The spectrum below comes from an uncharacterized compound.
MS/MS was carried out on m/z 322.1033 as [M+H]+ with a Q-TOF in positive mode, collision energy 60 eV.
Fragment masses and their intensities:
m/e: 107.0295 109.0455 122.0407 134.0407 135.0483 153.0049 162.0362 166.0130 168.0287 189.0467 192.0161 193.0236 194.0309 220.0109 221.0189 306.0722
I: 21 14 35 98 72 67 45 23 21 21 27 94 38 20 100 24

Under [M+H]+, neutral M equals 322.1033 - 1.0073 = 321.0960 Da.
Neutral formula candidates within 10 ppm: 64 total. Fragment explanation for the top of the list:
C13H21FNO3PS -1.1 ppm, 74%
C16H20NO2PS +2.5 ppm, 74%
C15H16FN3O2S +4.0 ppm, 100%
C13H18F2NO4P +5.8 ppm, 85%
Formula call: C15H16FN3O2S | +4.0 ppm | RDBE 9
Assign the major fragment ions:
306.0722 C14H13FN3O2S+, loss of CH4
221.0189 C10H6FN2OS+, loss of C5H11NO
194.0309 C9H7FN2S+, loss of C6H10NO2
193.0236 C9H6FN2S+, loss of C6H11NO2
189.0467 C10H6FN2O+, loss of C5H11NOS
109.0455 C7H6F+, loss of C8H11N3O2S; fluorobenzyl
Here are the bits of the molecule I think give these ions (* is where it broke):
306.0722 *Sc1ncc(C(=O)N2CCOCC2)n1-c1ccc(F)cc1
221.0189 *Sc1ncc(C(*)=O)n1-c1ccc(F)cc1
194.0309 *Sc1ncc(*)n1-c1ccc(F)cc1
193.0236 *Sc1ncc(*)n1-c1ccc(F)cc1
ID: C1CN(C(=O)c2cnc(SC)n2-c2ccc(F)cc2)CCO1  FORMULA: C15H16FN3O2S
